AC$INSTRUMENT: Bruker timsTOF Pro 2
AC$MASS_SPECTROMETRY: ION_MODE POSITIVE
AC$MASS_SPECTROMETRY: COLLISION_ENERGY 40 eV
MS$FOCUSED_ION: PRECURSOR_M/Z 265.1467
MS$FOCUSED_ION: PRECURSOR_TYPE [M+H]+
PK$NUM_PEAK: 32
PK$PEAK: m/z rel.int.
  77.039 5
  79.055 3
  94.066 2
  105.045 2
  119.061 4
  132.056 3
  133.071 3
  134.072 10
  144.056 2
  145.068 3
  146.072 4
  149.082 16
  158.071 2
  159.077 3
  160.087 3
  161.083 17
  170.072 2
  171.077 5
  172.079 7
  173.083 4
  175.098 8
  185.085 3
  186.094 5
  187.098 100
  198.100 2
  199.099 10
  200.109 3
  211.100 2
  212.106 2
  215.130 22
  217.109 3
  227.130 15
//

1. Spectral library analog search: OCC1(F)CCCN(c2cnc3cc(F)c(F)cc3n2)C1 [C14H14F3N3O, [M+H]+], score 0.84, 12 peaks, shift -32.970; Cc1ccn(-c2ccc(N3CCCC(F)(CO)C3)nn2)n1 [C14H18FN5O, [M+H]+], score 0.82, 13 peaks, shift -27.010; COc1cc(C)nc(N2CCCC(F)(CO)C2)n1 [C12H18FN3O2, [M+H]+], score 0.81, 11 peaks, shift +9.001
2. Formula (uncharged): C13H17FN4O
3. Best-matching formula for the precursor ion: C13H18FN4O+
4. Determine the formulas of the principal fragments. 227.130 C13H15N4+; 215.130 C12H15N4+; 187.098 C10H11N4+; 175.098 C9H11N4+; 149.082 C7H9N4+; 146.072 C8H8N3+; 119.061 C7H7N2+; 77.039 C3H6FO+
5. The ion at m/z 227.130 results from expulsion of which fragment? FH3O
6. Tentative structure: Cc1nnc(N2CCCC(F)(CO)C2)c(C#N)c1C
7. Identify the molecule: 3-[3-fluoro-3-(hydroxymethyl)piperidin-1-yl]-5,6-dimethylpyridazine-4-carbonitrile
